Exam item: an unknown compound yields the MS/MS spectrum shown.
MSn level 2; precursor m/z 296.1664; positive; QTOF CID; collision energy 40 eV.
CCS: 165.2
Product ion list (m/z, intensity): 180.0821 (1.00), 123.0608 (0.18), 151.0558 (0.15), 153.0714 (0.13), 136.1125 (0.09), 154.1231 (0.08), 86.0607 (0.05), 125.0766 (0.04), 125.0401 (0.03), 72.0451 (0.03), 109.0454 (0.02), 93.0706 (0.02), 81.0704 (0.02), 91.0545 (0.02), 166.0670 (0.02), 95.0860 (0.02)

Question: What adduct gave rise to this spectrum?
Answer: [M+H]+
Question: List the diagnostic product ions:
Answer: 109.0454 = fluorobenzyl
Question: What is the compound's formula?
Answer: C16H22FNO3
Question: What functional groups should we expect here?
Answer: alcohol, tertiary amine, benzene ring, aryl fluoride
Question: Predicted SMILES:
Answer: OC(CN1CCOc2cccc(F)c2C1)C1(O)CCCC1
